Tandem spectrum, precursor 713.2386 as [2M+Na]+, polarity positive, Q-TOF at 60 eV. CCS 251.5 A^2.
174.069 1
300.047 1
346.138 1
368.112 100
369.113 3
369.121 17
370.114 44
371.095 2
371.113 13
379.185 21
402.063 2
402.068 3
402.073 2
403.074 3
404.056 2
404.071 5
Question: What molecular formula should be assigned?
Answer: C18H20ClN3O2
Question: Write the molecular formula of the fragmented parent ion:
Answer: C36H40Cl2N6NaO4+
Question: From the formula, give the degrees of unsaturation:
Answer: 10
Question: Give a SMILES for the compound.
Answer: CC(C1CC1)N(C(=O)Cn1cnc2ccc(Cl)cc2c1=O)C1CC1
